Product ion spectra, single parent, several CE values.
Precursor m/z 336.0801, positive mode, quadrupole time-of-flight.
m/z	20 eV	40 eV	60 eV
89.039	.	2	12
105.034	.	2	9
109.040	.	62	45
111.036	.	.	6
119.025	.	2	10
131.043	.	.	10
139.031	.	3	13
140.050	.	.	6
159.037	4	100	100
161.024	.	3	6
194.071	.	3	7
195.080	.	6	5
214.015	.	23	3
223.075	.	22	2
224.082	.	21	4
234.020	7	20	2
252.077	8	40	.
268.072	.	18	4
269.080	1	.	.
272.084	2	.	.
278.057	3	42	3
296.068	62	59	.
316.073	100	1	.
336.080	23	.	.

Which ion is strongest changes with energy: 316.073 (C15H11FN3O4+) at the low end, 159.037 (C6H5F2N2O+) at the high end.
1. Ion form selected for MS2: [M+H]+
2. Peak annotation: 316.073 C15H11FN3O4+, 296.068 C15H10N3O4+, 268.072 C14H10N3O3+, 224.082 C13H10N3O+, 159.037 C6H5F2N2O+
3. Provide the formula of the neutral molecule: C15H11F2N3O4
4. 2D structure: O=C(O)c1cc2cc(NC(=O)c3cnn(C)c3C(F)F)ccc2o1
